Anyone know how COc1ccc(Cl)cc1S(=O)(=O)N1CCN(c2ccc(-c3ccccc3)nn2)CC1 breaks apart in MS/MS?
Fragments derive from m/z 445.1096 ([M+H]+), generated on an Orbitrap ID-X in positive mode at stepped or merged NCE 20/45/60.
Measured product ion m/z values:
pic 157.0758 / 53 = C10H9N2+
pic 171.0790 / 34
pic 172.0867 / 712 = C10H10N3+
pic 184.0868 / 236 = C11H10N3+
pic 185.0946 / 58
pic 196.0868 / 59 = C12H10N3+
pic 198.1024 / 76 = C12H12N3+
pic 210.1026 / 148 = C13H12N3+
pic 211.1104 / 71
pic 212.1183 / 44 = C13H14N3+
pic 239.1292 / 138 = C14H15N4+
pic 445.1092 / 1000 = C21H22ClN4O3S+
